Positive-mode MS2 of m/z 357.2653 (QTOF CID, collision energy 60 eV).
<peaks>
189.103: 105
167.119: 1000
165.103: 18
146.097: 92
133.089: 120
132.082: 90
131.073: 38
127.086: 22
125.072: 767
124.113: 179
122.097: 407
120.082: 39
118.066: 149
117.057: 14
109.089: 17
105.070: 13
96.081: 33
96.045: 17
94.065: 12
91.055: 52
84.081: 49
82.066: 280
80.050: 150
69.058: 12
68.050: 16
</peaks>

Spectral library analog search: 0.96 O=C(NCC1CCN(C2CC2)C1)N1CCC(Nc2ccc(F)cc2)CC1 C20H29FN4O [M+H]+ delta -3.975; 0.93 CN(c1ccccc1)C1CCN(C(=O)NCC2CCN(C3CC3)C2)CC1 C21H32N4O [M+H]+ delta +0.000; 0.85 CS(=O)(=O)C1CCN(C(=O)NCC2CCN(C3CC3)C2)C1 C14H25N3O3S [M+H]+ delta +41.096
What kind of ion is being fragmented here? [M+H]+
Monoisotopic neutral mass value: 356.2576
Empirical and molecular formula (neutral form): C21H32N4O
Major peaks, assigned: 167.119 C9H15N2O+; 125.072 C6H9N2O+; 124.113 C8H14N+; 122.097 C8H12N+; 82.066 C5H8N+
Structure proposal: Cc1cccc(NC2CCN(C(=O)NCC3CCN(C4CC4)C3)CC2)c1
